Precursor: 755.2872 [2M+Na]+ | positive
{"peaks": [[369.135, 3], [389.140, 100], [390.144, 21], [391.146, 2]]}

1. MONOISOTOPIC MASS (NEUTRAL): 366.1503
2. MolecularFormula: C17H20F2N4O3
3. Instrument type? Bruker timsTOF Pro 2
4. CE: 40 eV
5. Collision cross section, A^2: 261.3
